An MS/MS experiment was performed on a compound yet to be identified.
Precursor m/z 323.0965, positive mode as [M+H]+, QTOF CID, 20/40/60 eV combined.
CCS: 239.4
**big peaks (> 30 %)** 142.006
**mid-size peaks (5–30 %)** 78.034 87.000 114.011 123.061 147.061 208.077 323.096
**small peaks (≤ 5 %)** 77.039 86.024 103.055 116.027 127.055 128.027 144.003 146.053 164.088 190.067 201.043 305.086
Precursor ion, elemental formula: C16H17ClFN2O2+. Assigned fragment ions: 208.077 C11H11FNO2+, 147.061 C10H8F+, 142.006 C6H5ClNO+, 123.061 C8H8F+, 114.011 C5H5ClN+, 103.055 C8H7+, 86.024 C3H4NO2+. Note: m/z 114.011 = C5H5ClN+. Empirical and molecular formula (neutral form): C16H16ClFN2O2. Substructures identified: amide; alcohol; benzene ring; pyrrolidine; aryl fluoride; aryl chloride. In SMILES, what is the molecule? Cn1cc(Cl)cc1C(=O)N1CC(O)CC1c1cccc(F)c1.
